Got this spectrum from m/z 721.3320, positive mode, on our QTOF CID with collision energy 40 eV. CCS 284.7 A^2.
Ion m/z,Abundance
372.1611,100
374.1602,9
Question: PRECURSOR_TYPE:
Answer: [2M+Na]+
Question: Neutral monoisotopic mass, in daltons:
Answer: 349.1712
Question: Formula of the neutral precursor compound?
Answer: C19H27NO3S
Question: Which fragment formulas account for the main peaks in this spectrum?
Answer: 372.1611 C19H27NNaO3S+
Question: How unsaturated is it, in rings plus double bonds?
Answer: 7
